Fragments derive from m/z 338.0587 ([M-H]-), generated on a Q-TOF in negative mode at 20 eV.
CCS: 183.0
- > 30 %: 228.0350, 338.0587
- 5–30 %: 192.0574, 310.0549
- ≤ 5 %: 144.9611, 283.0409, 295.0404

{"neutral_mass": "339.0654", "precursor_ion": "C14H14Cl2N5O-", "fragments": "228.0350 C11H12Cl2N-", "formula": "C14H15Cl2N5O", "rdbe": "9", "groups": "amide, benzene ring, piperidine, aryl chloride", "name": "1-[4-(2,4-dichlorophenyl)piperidin-1-yl]-2-(1H-1,2,3,4-tetrazol-1-yl)ethan-1-one", "smiles": "O=C(Cn1cnnn1)N1CCC(c2ccc(Cl)cc2Cl)CC1"}
